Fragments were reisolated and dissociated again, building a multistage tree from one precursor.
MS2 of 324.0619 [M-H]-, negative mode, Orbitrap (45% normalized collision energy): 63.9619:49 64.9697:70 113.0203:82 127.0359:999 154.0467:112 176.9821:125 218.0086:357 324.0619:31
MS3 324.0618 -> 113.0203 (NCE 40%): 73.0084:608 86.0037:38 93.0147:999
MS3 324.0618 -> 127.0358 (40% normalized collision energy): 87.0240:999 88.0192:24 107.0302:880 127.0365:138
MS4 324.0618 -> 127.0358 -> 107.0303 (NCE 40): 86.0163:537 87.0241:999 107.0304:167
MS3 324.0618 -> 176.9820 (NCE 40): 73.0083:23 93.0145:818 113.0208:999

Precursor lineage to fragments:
C14H12F2N3O2S- -(C8H9N3O2S)-> C6H3F2-
FORMULA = C14H13F2N3O2S
SMILES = c1c(F)cc(F)cc1S(=O)(=O)NC1CN(c2ccccn2)C1
